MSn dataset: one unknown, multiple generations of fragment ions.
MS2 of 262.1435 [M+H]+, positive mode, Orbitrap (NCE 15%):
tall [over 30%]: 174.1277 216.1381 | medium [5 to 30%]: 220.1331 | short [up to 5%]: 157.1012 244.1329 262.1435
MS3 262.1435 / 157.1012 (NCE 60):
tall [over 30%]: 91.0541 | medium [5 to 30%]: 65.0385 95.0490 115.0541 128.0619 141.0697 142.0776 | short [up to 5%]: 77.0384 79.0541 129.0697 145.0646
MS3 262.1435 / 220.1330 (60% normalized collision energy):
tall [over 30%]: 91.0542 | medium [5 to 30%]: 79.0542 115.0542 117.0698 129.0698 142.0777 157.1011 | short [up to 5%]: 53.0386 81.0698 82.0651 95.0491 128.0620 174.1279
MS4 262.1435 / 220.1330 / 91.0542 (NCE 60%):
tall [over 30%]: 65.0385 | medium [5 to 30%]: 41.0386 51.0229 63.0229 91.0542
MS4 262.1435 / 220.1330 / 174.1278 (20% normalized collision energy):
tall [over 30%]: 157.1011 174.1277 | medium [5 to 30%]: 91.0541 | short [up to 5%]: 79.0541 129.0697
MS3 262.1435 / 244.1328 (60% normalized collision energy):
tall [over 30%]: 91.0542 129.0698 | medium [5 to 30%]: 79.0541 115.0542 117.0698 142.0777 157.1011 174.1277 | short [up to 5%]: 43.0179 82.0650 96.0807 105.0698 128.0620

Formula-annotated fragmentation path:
C15H20NO3+, minus C3H7NO3 gives C12H13+
C15H20NO3+, minus C2H2O gives C13H18NO2+, minus C6H11NO2 gives C7H7+
C15H20NO3+, minus C2H2O gives C13H18NO2+, minus CH2O2 gives C12H16N+
C15H20NO3+, minus H2O gives C15H18NO2+
What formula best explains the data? C15H19NO3
Structure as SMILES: CC(=O)NC1(C(=O)O)CCC(c2ccccc2)CC1
